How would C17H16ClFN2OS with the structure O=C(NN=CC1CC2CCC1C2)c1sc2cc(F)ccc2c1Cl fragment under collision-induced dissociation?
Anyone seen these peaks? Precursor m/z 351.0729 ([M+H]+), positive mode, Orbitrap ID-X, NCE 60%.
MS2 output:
Mass,int,assignment
56.0492,29,C3H6N+
67.0538,27,C5H7+
79.0538,48,C6H7+
80.0491,92,
91.0538,5,C7H7+
93.0696,4,C7H9+
94.0647,100,C6H8N+
95.0489,6,
95.0851,33,C7H11+
105.0695,26,C8H9+
122.0960,44,C8H12N+
141.0254,4,
184.9622,4,C8H3ClFS+
212.9571,34,C9H3ClFOS+
